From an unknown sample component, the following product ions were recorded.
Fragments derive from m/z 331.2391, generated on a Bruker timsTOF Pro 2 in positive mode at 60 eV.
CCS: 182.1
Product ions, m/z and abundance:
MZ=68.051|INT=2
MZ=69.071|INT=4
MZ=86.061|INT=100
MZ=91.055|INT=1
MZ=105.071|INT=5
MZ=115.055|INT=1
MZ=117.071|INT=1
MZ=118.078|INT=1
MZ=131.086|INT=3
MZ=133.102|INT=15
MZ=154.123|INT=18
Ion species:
[M+H]+
Chemical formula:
C20H30N2O2
SMILES:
Cc1cc(C)cc(CCNC(=O)C2COCCN2C2CCCC2)c1
Identified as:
4-cyclopentyl-N-[2-(3,5-dimethylphenyl)ethyl]morpholine-3-carboxamide
